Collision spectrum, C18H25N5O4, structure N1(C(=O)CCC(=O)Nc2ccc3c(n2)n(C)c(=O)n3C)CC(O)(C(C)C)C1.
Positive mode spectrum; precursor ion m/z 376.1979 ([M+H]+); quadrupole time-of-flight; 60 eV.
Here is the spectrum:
Mz 79.0549; rel 10; id C6H7+ | Mz 81.0705; rel 13; id C6H9+ | Mz 84.0449; rel 15; id C4H6NO+ | Mz 93.0450; rel 11; id C5H5N2+ | Mz 98.0970; rel 11; id C6H12N+ | Mz 100.0398; rel 28; id C4H6NO2+ | Mz 138.0556; rel 11; id C7H8NO2+ | Mz 162.0672; rel 100; id C8H8N3O+ | Mz 170.1185; rel 17; id C9H16NO2+ | Mz 179.0933; rel 15; id C8H11N4O+ | Mz 180.0775; rel 11 | Mz 215.0935; rel 41; id C11H11N4O+.
CCS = 198.0
